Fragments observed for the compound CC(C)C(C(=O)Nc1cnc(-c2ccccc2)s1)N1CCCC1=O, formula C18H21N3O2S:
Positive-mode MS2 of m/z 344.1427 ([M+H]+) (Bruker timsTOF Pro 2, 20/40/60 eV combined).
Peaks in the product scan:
86.061[10] C4H8NO+
98.061[5] C5H8NO+
140.108[100] C8H14NO+
168.103[10] C9H14NO2+
177.049[9] C9H9N2S+
203.028[2] C10H7N2OS+
344.143[26] C18H22N3O2S+
